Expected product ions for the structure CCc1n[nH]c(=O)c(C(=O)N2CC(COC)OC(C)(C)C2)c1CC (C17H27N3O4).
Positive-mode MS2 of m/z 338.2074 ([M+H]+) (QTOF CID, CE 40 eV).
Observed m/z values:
71.0499 | 7 [C4H7O+]; 77.0394 | 6; 84.0815 | 16 [C5H10N+]; 110.0970 | 7 [C7H12N+]; 151.0873 | 5 [C8H11N2O+]; 160.1338 | 6 [C8H18NO2+]
179.0822 | 100 [C9H11N2O2+]; 197.0928 | 6
